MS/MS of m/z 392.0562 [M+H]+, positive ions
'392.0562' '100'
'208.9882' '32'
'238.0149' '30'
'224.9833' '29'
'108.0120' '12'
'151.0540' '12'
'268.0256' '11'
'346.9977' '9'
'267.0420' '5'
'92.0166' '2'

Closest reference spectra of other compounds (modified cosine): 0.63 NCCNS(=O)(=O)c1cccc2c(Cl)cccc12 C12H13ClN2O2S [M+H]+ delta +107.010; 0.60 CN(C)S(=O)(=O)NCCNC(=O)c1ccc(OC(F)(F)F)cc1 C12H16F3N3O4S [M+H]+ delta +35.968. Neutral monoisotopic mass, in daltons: 391.0483. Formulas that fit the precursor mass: C21H10FNO6 (-0.7 ppm), C9H17ClF3NO10 (-1.0 ppm), C11H16F3N3O5S2 (+1.5 ppm); 193 CHNOPSFCl formulas within 10 ppm. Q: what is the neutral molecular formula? C11H16F3N3O5S2. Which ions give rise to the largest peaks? 224.9833 C7H4F3O3S+, 151.0540 C4H11N2O2S+, 108.0120 C2H6NO2S+. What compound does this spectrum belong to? dimethyl({2-[2-(trifluoromethoxy)benzenesulfonamido]ethyl}sulfamoyl)amine. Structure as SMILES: CN(C)S(=O)(=O)NCCNS(=O)(=O)c1ccccc1OC(F)(F)F. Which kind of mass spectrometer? Bruker timsTOF Pro 2. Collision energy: 20 eV. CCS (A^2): 172.9.
